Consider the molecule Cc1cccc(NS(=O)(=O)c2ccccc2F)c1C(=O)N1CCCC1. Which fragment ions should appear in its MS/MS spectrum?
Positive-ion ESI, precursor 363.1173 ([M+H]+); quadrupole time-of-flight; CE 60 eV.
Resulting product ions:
strong (>30%): 105.0338 [C7H5O+] 106.0416 133.0527 [C8H7NO+] 198.0719 226.0667
medium (5-30%): 70.0653 [C4H8N+] 72.0809 [C4H10N+] 77.0387 [C6H5+] 78.0463 [C6H6+] 95.0290 [C6H4F+] 104.0498 [C7H6N+] 105.0573 [C7H7N+] 127.0017 180.0810 185.0638 212.0512 213.0586 227.0741
weak (<5%): 120.0448 179.0729
Ion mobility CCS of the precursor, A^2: 176.0
